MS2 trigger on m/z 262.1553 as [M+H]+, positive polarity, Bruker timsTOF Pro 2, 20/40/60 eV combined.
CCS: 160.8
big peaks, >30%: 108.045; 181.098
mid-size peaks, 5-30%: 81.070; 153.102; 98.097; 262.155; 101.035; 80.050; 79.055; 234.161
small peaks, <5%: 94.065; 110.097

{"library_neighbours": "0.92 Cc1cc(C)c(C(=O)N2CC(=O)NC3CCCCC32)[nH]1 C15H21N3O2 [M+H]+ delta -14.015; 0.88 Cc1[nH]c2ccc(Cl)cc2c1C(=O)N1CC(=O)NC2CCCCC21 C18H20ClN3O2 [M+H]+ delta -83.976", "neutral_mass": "261.1477", "candidate_formulas": "C14H19N3O2 (+1.1 ppm), C11H20FN3O3 (-3.2 ppm), C9H20ClN7 (+4.4 ppm); 8 CHNOPSFCl formulas within 10 ppm", "formula": "C14H19N3O2", "smiles": "Cn1cccc1C(=O)N1CC(=O)NC2CCCCC21", "name": "4-(1-methyl-1H-pyrrole-2-carbonyl)-decahydroquinoxalin-2-one"}
